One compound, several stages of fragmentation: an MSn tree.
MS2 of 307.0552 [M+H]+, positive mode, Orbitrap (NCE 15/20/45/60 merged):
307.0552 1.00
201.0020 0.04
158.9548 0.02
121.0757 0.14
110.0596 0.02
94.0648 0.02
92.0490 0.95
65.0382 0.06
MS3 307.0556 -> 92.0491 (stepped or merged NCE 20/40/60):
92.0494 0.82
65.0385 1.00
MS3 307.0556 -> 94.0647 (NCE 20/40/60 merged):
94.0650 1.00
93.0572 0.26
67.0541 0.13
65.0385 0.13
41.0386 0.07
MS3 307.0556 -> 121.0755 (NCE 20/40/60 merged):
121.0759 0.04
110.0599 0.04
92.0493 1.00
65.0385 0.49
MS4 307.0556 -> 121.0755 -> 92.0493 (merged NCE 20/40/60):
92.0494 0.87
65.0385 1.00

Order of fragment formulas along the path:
C13H16BrN4+ -(C7H10BrN3)-> C6H6N+
C13H16BrN4+ -(C7H8BrN3)-> C6H8N+
C13H16BrN4+ -(C6H7BrN2)-> C7H9N2+ -(CH3N)-> C6H6N+
Question: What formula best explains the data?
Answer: C13H15BrN4
Question: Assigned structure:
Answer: Brc1cnn(CC2CN(Cc3cccnc3)C2)c1
